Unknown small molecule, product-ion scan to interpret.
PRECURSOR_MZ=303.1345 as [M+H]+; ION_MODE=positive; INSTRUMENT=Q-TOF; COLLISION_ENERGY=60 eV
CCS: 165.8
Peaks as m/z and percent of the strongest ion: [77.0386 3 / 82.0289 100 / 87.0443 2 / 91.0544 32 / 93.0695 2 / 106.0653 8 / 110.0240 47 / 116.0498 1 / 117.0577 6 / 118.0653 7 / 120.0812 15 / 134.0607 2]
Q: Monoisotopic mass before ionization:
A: 302.1267
Q: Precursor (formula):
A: C16H19N2O4+
Q: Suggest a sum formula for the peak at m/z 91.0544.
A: C7H7+
Q: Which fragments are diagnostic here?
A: 77.0386 = phenyl
Q: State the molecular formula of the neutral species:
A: C16H18N2O4
Q: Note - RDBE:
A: 9
Q: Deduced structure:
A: COC(=O)CCN(C(=O)c1cc(C)no1)c1ccccc1C
